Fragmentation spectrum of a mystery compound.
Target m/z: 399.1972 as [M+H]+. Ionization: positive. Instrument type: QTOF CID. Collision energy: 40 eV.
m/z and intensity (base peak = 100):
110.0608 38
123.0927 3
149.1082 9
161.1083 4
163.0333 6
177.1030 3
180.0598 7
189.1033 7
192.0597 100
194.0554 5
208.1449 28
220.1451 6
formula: C20H26N6OS
smiles: CCc1nc(NCC2CC(=O)N(C)C2c2c(C)nn(C)c2C)c2ccsc2n1
